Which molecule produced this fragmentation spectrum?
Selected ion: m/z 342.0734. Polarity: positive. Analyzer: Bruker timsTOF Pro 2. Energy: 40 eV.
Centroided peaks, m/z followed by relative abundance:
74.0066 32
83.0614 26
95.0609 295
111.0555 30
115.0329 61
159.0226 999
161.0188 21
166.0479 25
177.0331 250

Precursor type [M+H]+; M(neutral) = 342.0734 - 1.0073 = 341.0661 Da.
We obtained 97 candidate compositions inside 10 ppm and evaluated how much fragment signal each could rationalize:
C11H14F3N3O4S +1.2 ppm, 100%
C17H15N3OS2 +1.4 ppm, 100%
C12H10F3N7S -2.7 ppm, 100%
Tie-break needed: C11H14F3N3O4S = C17H15N3OS2 on fragment coverage. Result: C11H14F3N3O4S (+1.2 ppm, RDBE 5).
Consistent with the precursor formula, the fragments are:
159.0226 C5H7N2O2S+, loss of C6H8F3NO2
115.0329 C4H7N2S+, loss of C7H8F3NO4
95.0609 C5H7N2+, loss of C6H8F3NO4S
Observed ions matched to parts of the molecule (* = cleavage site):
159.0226 *S(=O)(=O)c1cn(C)c(C)n1
95.0609 *c1cn(C)c(C)n1
Name: (3S,4S)-1-[(1,2-dimethyl-1H-imidazol-4-yl)sulfonyl]-4-(trifluoromethyl)pyrrolidine-3-carboxylic acid; Formula: C11H14F3N3O4S; SMILES: Cc1nc(S(=O)(=O)N2CC(C(=O)O)C(C(F)(F)F)C2)cn1C
